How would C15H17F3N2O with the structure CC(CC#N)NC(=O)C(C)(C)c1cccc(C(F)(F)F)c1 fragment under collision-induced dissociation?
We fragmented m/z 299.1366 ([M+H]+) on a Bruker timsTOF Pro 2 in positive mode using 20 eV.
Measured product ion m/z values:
# strong (30-100%)
187.073 [C10H10F3+]	212.089 [C11H12F2NO+]	232.095 [C11H13F3NO+]
# medium (5-30%)
208.094	238.104 [C13H14F2NO+]	258.110 [C13H15F3NO+]	279.131 [C15H17F2N2O+]	299.137 [C15H18F3N2O+]
# weak (0-5%)
86.060 [C4H8NO+]	167.068
CCS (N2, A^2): 167.8
